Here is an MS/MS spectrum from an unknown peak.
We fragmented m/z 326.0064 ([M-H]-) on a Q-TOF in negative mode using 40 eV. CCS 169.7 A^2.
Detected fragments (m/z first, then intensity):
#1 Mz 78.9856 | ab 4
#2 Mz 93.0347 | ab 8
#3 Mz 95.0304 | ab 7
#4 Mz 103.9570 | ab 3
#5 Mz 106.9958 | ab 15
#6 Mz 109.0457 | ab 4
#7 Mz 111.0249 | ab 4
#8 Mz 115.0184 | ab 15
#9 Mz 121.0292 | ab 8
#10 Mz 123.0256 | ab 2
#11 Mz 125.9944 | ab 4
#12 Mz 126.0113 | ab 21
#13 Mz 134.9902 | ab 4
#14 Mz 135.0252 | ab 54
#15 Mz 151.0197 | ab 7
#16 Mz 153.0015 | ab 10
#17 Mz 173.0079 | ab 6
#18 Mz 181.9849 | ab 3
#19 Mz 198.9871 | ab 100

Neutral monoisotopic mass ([M-H]-): 326.0064 + 1.0073 = 327.0137 Da
For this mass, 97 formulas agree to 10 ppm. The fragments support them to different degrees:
C9H8F3N3O5S 0.0 ppm, 100%
C14H11ClFNO3S +1.4 ppm, 100%
C10H12F2NO5PS -1.6 ppm, 100%
C12H10FN3O3S2 -3.3 ppm, 100%
C12H7F2N3O4S +3.5 ppm, 100%
The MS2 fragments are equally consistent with C14H11ClFNO3S and with C9H8F3N3O5S; C14H11ClFNO3S is the formula (+1.4 ppm, RDBE 9).
Product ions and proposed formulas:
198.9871 C8H4FO3S-, loss of C6H6ClN
153.0015 C7H5O2S-, loss of C7H5ClFNO
126.0113 C6H5ClN-, loss of C8H5FO3S
115.0184 C8H3O-, loss of C6H7ClFNO2S
106.9958 C6H3S-, loss of C8H7ClFNO3
Final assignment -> N-(3-chlorophenyl)-2-(2-fluorobenzenesulfonyl)acetamide, C14H11ClFNO3S, O=C(CS(=O)(=O)c1ccccc1F)Nc1cccc(Cl)c1
